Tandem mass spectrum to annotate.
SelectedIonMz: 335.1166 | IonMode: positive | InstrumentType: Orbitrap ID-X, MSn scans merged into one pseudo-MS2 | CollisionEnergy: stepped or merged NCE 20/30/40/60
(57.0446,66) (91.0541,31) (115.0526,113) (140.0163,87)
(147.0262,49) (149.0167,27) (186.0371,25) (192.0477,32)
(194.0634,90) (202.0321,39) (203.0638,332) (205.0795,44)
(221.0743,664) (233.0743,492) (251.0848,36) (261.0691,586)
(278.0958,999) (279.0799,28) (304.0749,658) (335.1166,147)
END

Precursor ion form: [M+H]+. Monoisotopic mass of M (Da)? 334.1100. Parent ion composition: C15H19N4O3S+. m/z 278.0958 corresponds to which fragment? C13H16N3O2S+. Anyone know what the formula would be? C15H18N4O3S. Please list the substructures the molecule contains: amide, imide, urea, thiophene, pyrimidine. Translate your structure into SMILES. O=C(NC)NC(=O)Cn1cnc2sc3c(c2c1=O)CCCCC3.
